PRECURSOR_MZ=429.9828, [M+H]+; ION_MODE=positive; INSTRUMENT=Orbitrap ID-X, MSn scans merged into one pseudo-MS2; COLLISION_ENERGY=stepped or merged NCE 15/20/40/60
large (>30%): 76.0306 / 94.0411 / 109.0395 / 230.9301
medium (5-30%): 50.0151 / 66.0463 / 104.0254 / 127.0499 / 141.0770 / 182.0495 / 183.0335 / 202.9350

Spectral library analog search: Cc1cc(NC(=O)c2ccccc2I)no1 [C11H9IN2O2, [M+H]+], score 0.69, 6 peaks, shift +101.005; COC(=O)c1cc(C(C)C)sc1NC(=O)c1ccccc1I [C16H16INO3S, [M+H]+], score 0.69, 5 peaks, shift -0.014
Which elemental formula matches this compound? C13H12IN5O2S
Top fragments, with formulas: 230.9301 C7H4IO+, 202.9350 C6H4I+, 183.0335 C6H7N4OS+, 182.0495 C6H8N5S+, 141.0770 C5H9N4O+, 109.0395 C5H5N2O+, 76.0306 C6H4+
Neutral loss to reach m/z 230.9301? C6H9N5OS
SMILES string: c1(C)cc(C(=O)NNC(=S)NC(=O)c2ccccc2I)n[nH]1
